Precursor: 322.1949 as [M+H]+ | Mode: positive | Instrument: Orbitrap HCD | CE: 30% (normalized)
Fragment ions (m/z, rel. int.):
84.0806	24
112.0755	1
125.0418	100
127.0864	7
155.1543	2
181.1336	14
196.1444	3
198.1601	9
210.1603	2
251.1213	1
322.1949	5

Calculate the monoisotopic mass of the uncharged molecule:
321.1875
Formula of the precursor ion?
C17H28N3OS+
Assign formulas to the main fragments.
198.1601 C10H20N3O+; 181.1336 C10H17N2O+; 127.0864 C6H11N2O+; 125.0418 C7H9S+; 84.0806 C5H10N+
Give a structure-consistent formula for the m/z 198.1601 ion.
C10H20N3O+
Lost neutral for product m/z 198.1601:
C7H8S
Notable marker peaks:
84.0806 = tetrahydropyridinium (piperidine type)
What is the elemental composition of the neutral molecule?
C17H27N3OS
Ring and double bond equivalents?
6
Substructure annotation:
tertiary amine; urea; piperidine; pyrrolidine; thiophene
Which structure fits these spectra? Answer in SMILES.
CCc1ccc(CNC(=O)N2CCCC(N3CCCC3)C2)s1
